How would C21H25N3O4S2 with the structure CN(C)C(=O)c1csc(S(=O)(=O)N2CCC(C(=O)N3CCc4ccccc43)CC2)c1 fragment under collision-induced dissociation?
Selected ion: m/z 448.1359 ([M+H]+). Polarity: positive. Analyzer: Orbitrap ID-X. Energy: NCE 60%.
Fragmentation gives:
72.044 188 C3H6NO+
82.065 537 C5H8N+
120.081 412 C8H10N+
126.037 129 C6H8NS+
126.985 161 C5H3O2S+
154.032 233 C7H8NOS+
217.994 999 C7H8NO3S2+
247.020 400 C8H11N2O3S2+
